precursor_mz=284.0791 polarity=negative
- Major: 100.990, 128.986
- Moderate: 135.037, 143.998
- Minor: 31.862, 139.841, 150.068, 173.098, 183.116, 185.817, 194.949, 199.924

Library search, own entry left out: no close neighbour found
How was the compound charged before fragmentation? [M-H]-
Which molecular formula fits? C12H16ClN3O3
Formula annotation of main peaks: 143.998 C4H3ClN3O-; 128.986 C4H2ClN2O-; 100.990 C3H2ClN2-
Calculate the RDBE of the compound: 6
Resolved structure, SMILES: CCOc1nc(N2CCCC(C(=O)O)C2)ncc1Cl
Instrument: Bruker timsTOF Pro 2
Collision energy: 60 eV
CCS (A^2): 178.3
